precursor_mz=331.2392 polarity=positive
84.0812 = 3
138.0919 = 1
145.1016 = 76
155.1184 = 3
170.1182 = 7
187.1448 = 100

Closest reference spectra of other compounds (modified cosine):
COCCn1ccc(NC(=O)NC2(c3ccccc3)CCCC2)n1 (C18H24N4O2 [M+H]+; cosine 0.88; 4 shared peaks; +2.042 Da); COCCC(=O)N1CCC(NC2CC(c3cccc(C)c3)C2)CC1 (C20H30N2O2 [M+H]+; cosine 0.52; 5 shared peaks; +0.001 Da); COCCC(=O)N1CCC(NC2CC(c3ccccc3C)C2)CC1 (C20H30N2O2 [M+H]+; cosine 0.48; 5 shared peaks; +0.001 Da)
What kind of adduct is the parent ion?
[M+H]+
exact_mass_neutral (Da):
330.2307
Formula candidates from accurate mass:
C20H30N2O2 (+3.6 ppm), C15H31ClN6 (+6.2 ppm), C17H31F5 (-8.1 ppm), C25H30 (-8.6 ppm); 13 CHNOPSFCl formulas within 10 ppm
Q: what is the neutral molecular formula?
C20H30N2O2
Best-matching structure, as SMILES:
COCCC(=O)N1CCC(NC2c3cc(C)ccc3CC2C)CC1
Can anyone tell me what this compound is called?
1-{4-[(2,6-dimethyl-2,3-dihydro-1H-inden-1-yl)amino]piperidin-1-yl}-3-methoxypropan-1-one
Instrument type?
Bruker timsTOF Pro 2
Energy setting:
20 eV
